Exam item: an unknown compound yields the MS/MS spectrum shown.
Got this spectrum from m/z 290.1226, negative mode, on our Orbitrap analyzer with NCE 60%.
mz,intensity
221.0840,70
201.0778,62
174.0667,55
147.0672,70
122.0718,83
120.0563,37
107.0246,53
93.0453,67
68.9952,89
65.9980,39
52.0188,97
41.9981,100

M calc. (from [M-H]-): 290.1226 + 1.0073 = 291.1299 Da
Formula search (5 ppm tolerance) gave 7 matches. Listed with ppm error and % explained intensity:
C14H15F2N5 +1.1 ppm, 43%
C11H16F3N5O -2.8 ppm, 77%
C11H22ClN5S +4.9 ppm, 49%
Peak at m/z 41.9981: consistent with CNO- from C11H16F3N5O, impossible for C11H22ClN5S.
On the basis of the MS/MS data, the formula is C11H16F3N5O (-2.8 ppm; 5 rings and double bonds).
Subformula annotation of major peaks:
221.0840 C10H10FN4O-, loss of CH5F2N
174.0667 C9H8N3O-, loss of C2H7F3N2
147.0672 C7H7N4-, loss of C4H8F3NO
122.0718 C6H8N3-, loss of C5H7F3N2O
107.0246 C5H3N2O-, loss of C6H12F3N3
93.0453 C5H5N2-, loss of C6H10F3N3O
68.9952 CF3-, loss of C10H15N5O
52.0188 C3H2N-, loss of C8H13F3N4O
41.9981 CNO-, loss of C10H15F3N4; cyanate
Bond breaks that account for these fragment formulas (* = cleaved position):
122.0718 *c1n[nH]c2c1CNCC2
68.9952 *C(F)(F)F
Conclusion: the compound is NCCC(NC(=O)c1n[nH]c2c1CNCC2)C(F)(F)F, formula C11H16F3N5O.
